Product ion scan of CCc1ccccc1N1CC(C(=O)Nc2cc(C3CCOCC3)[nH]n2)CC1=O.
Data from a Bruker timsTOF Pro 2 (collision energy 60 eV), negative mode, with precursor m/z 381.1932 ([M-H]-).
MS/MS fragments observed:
{"m_z": [136.0877, 148.0875, 162.0669, 166.0985, 174.1005, 192.0782, 220.1096, 248.1053], "abundance": [100, 18, 54, 76, 26, 81, 42, 19], "label": ["C7H10N3-", "C8H10N3-", "C8H8N3O-", "C8H12N3O-", "", "C9H10N3O2-", "C11H14N3O2-", "C12H14N3O3-"]}
Ion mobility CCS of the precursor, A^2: 204.8
